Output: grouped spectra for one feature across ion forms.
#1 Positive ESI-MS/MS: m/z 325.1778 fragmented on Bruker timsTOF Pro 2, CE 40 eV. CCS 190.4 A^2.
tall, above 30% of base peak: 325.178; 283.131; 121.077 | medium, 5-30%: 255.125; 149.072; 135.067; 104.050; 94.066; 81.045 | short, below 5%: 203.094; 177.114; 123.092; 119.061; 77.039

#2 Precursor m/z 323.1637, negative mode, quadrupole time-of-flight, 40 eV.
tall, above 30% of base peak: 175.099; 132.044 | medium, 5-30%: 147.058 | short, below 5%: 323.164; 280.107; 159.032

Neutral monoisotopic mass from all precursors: 324.1705 from 325.1778 as [M+H]+; 324.1710 from 323.1637 as [M-H]-.
1. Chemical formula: C17H20N6O
2. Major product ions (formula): from the [M-H]- precursor, 175.099 C9H11N4-; 147.058 C8H7N2O-; 132.044 C8H6NO-
3. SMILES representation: C1CC(C(=O)Nc2cnc3c(cnn3C(C)C)c2)Cc2cncn21
